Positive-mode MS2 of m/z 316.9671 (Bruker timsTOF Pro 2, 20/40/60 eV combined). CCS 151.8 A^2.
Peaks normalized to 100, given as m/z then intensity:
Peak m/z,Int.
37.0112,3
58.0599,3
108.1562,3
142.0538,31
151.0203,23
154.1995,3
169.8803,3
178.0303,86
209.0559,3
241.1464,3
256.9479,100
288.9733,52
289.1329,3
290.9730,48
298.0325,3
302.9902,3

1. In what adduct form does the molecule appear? [M+H-NH3]+
2. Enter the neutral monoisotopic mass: 332.9880
3. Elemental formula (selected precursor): C11H11BrClN2O2+
4. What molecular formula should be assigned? C11H13BrClN3O2
5. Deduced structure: COC1CC(C(N)=O)N(c2ncc(Br)cc2Cl)C1
